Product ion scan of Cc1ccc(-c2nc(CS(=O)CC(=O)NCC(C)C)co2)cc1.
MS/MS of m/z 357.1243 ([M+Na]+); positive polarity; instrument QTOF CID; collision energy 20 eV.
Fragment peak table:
184.0393 = 55; 184.0435 = 46; 184.0486 = 85; 185.0483 = 868 C6H12NNaO2S+; 212.0668 = 71; 243.0333 = 38 C11H10NNaO2S+; 357.1248 = 1000 C17H22N2NaO3S+
